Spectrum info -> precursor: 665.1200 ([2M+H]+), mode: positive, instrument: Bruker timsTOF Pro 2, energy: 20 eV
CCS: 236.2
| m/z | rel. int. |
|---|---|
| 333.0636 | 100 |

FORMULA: C12H11F3N4O2S
